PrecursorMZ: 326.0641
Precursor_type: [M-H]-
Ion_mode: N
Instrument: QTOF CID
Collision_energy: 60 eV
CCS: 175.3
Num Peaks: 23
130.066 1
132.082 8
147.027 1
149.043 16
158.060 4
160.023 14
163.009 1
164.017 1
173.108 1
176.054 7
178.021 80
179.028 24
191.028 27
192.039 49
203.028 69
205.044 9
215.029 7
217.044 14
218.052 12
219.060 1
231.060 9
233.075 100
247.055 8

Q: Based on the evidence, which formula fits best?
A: C13H17N3O3S2
Q: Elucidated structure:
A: CNS(=O)(=O)Cc1nc2sc3c(c2c(=O)[nH]1)CCCCC3
